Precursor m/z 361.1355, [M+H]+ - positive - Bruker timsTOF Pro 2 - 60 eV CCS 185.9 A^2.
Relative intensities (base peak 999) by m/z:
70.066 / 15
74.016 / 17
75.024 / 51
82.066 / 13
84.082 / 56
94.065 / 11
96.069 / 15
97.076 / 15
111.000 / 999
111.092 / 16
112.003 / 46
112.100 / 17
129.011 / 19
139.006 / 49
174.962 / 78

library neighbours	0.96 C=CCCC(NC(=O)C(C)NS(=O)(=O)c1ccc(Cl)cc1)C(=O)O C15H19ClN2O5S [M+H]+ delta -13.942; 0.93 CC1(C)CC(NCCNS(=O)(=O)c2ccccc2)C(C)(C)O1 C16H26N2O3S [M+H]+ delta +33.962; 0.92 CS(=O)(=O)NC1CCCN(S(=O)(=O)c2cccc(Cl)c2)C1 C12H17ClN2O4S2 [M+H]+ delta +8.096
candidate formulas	C14H19ClF2N6O (+1.5 ppm), C16H25ClN2O3S (+2.2 ppm), C14H18F6N2O2 (+2.7 ppm), C14H21FN4O4S (+4.1 ppm); 97 CHNOPSFCl formulas within 10 ppm
formula	C16H25ClN2O3S
rdbe	5
groups	secondary amine, sulfonamide, benzene ring, aryl chloride
smiles	c1ccc(S(=O)(=O)NCCNC2CC(C)(C)OC2(C)C)cc1Cl
